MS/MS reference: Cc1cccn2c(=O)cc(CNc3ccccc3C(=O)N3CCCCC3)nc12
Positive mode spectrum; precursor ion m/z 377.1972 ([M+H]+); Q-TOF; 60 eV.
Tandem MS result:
92.050 43 C6H6N+
119.061 22 C7H7N2+
120.045 15 C7H6NO+
128.050 6 C9H6N+
132.045 11 C8H6NO+
133.077 8 C8H9N2+
145.077 93 C9H9N2+
173.072 100 C10H9N2O+
219.092 7
220.090 6 C14H10N3+
234.103 11 C15H12N3+
236.119 17 C15H14N3+
246.104 24 C16H12N3+
247.101 5 C15H11N4+
248.107 6
274.098 6 C17H12N3O+
Ion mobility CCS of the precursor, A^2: 187.2
